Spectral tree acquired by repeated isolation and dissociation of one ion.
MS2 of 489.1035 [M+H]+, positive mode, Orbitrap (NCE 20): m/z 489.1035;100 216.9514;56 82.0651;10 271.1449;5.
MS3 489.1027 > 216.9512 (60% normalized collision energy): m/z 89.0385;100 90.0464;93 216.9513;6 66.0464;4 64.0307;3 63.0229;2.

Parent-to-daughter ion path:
C23H26IN2O2+ -(C16H20N2O2)-> C7H6I+
Elemental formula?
C23H25IN2O2
Please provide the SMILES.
O=C1CCC(c2ccccc2)(C2CCN(Cc3ccc(I)cc3)CC2)C(=O)N1
Common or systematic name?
mAChR-IN-1
